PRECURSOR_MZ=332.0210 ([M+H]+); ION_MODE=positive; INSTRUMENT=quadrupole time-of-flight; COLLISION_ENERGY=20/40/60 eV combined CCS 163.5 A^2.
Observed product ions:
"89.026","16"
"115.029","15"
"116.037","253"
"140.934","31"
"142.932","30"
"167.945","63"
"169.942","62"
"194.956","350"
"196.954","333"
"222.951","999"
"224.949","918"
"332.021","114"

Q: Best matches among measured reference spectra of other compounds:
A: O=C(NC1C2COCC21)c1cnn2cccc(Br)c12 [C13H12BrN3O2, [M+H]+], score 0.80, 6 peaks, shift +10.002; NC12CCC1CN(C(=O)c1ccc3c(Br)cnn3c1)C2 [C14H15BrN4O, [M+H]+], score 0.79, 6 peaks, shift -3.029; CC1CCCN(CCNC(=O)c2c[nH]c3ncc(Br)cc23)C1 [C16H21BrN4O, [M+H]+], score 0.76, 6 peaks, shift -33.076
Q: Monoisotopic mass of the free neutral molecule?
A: 331.0132
Q: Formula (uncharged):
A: C12H12BrF2N3O
Q: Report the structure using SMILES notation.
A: CCN(CC(F)F)C(=O)c1cc(Br)cc2[nH]cnc12
